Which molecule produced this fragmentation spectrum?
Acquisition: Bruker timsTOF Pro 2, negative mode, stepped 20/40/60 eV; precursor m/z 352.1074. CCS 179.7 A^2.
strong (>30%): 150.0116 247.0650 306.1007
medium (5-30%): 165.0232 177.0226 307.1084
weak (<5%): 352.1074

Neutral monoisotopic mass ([M+HCOO]-): 352.1074 - 44.9982 = 307.1092 Da
Elemental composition C15H18ClN3O2 (+1.4 ppm, RDBE 8), picked from 41 formulas within 10 ppm.
Here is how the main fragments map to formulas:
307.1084 C15H18ClN3O2-, loss of CHO2
306.1007 C15H17ClN3O2-, loss of formic acid from the adduct (CH2O2)
247.0650 C13H12ClN2O-, loss of C3H7NO3
177.0226 C9H6ClN2-, loss of C7H13NO4
165.0232 C8H6ClN2-, loss of C8H13NO4
150.0116 C8H5ClN-, loss of C8H14N2O4
Result: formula C15H18ClN3O2, SMILES N#Cc1cc(Cl)ccc1CN1CCCC(O)(CC(N)=O)C1
